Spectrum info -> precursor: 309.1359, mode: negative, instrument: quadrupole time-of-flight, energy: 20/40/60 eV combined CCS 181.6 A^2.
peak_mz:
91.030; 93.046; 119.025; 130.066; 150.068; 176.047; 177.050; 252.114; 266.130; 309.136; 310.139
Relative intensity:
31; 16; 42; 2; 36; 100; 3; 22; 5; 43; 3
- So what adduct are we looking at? [M-H]-
- What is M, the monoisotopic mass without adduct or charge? 310.1430
- Which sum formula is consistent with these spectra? C17H18N4O2
- Enter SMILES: CNC(=O)c1cccc(NC(=O)N2CCc3ccccc3C2)n1
